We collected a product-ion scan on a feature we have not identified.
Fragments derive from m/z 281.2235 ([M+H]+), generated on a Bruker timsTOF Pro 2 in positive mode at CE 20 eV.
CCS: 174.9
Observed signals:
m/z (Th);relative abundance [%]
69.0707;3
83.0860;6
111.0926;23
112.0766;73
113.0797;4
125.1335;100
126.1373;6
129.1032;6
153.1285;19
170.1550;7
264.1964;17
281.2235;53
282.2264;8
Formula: C16H28N2O2
Smiles: CC1CC(C(=O)NCC2(CC(N)=O)CC2)CC(C)(C)C1
